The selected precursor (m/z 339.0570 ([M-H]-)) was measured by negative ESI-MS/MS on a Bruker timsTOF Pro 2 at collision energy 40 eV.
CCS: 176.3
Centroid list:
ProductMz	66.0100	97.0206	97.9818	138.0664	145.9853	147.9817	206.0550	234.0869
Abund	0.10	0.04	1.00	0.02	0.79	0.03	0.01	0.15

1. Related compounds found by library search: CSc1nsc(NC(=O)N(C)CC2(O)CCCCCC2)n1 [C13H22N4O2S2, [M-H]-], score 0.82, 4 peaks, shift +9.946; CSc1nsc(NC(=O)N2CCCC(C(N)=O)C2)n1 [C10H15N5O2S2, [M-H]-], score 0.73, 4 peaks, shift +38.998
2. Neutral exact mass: 340.0639
3. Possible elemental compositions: C11H15F3N4OS2 (+1.0 ppm), C8H16F3N2O7P (-1.3 ppm), C12H12N4O8 (-3.6 ppm), C11H19Cl2N4O2P (+5.9 ppm), C20H14ClFO2 (-6.9 ppm); 112 CHNOPSFCl formulas within 10 ppm
4. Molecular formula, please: C11H15F3N4OS2
5. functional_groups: urea; thioether; trifluoromethyl
6. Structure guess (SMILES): CSc1nsc(NC(=O)N(CCC(F)(F)F)C2CCC2)n1
